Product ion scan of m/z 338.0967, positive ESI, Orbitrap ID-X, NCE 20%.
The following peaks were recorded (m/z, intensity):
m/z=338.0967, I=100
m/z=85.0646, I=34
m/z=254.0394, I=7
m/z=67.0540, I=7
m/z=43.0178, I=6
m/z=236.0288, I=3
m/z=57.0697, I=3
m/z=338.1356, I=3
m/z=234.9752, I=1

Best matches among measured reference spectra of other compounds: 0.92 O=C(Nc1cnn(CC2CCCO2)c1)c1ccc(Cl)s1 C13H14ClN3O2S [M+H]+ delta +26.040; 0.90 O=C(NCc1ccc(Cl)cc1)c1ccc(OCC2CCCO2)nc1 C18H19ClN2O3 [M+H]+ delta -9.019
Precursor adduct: [M+H]+
Possible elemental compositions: C15H16FN3O3S (-0.6 ppm), C11H15N9S2 (+0.7 ppm), C9H17FN7O2PS (+2.4 ppm); 42 CHNOPSFCl formulas within 5 ppm
Deduce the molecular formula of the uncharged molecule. C15H16FN3O3S
Any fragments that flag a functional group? 57.0697 = butyl cation
Structure, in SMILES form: O=C(O)CSc1nnc(-c2ccc(F)cc2)n1CC1CCCO1
